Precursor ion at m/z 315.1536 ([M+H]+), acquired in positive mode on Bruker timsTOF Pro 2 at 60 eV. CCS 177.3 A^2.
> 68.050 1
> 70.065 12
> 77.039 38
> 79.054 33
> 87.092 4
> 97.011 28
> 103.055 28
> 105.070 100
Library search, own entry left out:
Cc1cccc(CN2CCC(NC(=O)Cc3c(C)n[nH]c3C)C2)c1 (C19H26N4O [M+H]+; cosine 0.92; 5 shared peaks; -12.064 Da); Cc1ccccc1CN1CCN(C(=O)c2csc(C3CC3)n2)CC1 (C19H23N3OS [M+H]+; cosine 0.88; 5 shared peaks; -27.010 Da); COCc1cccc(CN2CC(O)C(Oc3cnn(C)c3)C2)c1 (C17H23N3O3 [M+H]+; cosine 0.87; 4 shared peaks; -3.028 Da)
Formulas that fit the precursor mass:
C13H17F3N6 (-1.1 ppm), C18H22N2OS (+3.3 ppm), C15H26N2OS2 (-7.4 ppm), C19H23O2P (+8.8 ppm), C10H21ClF2N6O (+9.5 ppm); 39 CHNOPSFCl formulas within 10 ppm
Best-fit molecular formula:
C18H22N2OS
Functional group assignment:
amide, tertiary amine, benzene ring, pyrrolidine, thiophene
Suggested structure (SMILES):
CC(c1ccccc1)N1CCC(NC(=O)Cc2cccs2)C1
